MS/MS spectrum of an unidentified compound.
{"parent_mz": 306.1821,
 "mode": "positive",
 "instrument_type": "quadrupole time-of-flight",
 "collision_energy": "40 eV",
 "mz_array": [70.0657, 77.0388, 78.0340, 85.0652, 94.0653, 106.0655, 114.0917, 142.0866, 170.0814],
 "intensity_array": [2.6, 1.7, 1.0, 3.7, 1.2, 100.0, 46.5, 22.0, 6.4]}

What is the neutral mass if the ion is [M+H]+? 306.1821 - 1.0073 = 305.1748 Da.
We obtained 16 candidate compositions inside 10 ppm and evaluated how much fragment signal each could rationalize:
C9H23N9OS +0.6 ppm, 100%
C16H23N3O3 +2.9 ppm, 100%
C10H24N7O2P +6.3 ppm, 100%
C9H20FN9O2 +7.9 ppm, 100%
Result: C16H23N3O3 (+2.9 ppm, RDBE 7). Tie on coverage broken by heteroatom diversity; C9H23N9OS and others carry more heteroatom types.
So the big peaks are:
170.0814 C8H12NO3+, loss of C8H12N2
142.0866 C7H12NO2+, loss of C9H12N2O
114.0917 C6H12NO+, loss of C10H12N2O2
106.0655 C7H8N+, loss of C9H16N2O3
85.0652 C5H9O+, loss of C11H15N3O2
Explained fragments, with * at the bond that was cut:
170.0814 *C(=O)CN1CCCCC(O)C1=O
142.0866 *CN1CCCCC(O)C1=O
106.0655 *CCc1ccncc1
85.0652 *CCCCC(*)O
Best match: 2-(3-hydroxy-2-oxoazepan-1-yl)-N-methyl-N-[2-(pyridin-4-yl)ethyl]acetamide (C16H23N3O3), SMILES CN(CCc1ccncc1)C(=O)CN1CCCCC(O)C1=O
Can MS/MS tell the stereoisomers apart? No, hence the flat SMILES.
